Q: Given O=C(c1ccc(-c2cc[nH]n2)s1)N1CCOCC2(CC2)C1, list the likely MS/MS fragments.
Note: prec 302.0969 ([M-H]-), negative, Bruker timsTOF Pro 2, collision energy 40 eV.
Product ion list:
302.098   100 [C15H16N3O2S-]; 149.017   48 [C7H5N2S-]; 148.009   23 [C7H4N2S-]; 91.032   12; 147.001   8 [C7H3N2S-]; 91.029   7; 148.023   7 [C8H6NS-]; 176.005   5 [C8H4N2OS-]
CCS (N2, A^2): 176.7
